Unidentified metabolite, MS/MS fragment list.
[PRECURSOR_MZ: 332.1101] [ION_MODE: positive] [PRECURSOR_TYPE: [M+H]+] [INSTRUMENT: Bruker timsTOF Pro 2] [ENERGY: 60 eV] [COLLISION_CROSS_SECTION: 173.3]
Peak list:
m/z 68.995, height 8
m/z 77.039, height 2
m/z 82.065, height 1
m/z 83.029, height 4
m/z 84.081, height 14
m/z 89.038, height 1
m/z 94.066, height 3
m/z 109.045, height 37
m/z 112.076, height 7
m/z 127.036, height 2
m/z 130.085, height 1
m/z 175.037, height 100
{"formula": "C15H16F3NO4", "smiles": "O=C(O)C1CCN(C(=O)Cc2ccc(OC(F)(F)F)cc2)CC1"}
